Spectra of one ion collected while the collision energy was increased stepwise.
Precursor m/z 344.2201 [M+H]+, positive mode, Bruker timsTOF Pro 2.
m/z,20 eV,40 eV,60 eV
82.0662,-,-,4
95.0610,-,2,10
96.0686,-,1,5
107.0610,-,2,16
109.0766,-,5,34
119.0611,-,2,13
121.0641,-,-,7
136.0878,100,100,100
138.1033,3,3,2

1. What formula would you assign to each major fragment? 136.0878 C7H10N3+; 119.0611 C7H7N2+; 109.0766 C6H9N2+; 107.0610 C6H7N2+; 95.0610 C5H7N2+
2. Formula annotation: C17H25N7O
3. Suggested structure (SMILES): Cc1c(C2CN(Cc3cnc(N(C)C)nc3)CC2C(N)=O)cnn1C
4. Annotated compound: (3R,4S)-4-(1,5-dimethyl-1H-pyrazol-4-yl)-1-{[2-(dimethylamino)pyrimidin-5-yl]methyl}pyrrolidine-3-carboxamide
